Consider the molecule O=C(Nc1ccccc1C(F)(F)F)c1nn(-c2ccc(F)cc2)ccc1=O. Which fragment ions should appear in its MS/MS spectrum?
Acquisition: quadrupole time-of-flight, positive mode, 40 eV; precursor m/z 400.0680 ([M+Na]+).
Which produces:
338.074 (100, C18H10F2N3O2+), 400.068 (84, C18H11F4N3NaO2+), 175.031 (39), 380.063 (11, C18H10F3N3NaO2+), 294.086 (7), 206.075 (5), 339.067 (3)
Ion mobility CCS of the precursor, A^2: 191.4
